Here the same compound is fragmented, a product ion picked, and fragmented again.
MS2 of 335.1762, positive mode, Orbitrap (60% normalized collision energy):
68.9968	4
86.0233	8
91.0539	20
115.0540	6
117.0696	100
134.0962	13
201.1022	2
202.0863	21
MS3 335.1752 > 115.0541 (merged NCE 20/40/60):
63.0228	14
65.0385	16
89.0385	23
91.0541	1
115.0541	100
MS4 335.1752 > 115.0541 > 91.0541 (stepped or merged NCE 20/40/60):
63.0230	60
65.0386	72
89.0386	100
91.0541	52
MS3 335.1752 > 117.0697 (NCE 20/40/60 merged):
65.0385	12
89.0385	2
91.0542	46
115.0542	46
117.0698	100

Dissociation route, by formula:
C21H23N2O2+ -(C12H16N2O2)-> C9H7+ -(C2)-> C7H7+
C21H23N2O2+ -(C12H14N2O2)-> C9H9+
adduct	[M+H]+
formula	C21H22N2O2
smiles	c1ccc(CC2COC(CC3=NC(Cc4ccccc4)CO3)=N2)cc1
